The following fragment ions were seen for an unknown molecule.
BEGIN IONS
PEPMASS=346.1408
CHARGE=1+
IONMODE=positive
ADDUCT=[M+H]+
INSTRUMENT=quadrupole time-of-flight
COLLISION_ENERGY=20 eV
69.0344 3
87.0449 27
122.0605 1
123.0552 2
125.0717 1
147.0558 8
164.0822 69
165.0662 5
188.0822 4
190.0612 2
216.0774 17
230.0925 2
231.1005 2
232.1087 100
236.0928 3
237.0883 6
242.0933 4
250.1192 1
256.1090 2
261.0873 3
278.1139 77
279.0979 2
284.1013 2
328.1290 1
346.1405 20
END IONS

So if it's [M+H]+, the molecule itself is 346.1408 - 1.0073 = 345.1335 Da.
Within 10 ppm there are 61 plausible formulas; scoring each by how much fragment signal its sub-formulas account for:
C10H19N9O3S +1.1 ppm, 100%
C15H24NO6P -1.7 ppm, 100%
C17H19N3O5 +3.1 ppm, 100%
C16H20N5O2P -5.6 ppm, 100%
Tie-break: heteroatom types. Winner C17H19N3O5 (+3.1 ppm, RDBE 10); runner-up C10H19N9O3S needs more element kinds.
With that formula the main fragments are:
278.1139 C13H16N3O4+, loss of C4H4O
232.1087 C12H14N3O2+, loss of C5H6O3
216.0774 C11H10N3O2+, loss of C6H10O3
164.0822 C8H10N3O+, loss of C9H10O4
87.0449 C4H7O2+, loss of C13H13N3O3
Rough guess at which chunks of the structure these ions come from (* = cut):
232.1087 *Nc1ccc(OCc2noc(C3CC3)n2)cc1
87.0449 *C1COCCO1
The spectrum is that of N-{4-[(5-cyclopropyl-1,2,4-oxadiazol-3-yl)methoxy]phenyl}-1,4-dioxane-2-carboxamide, C17H19N3O5, SMILES O=C(Nc1ccc(OCc2noc(C3CC3)n2)cc1)C1COCCO1.
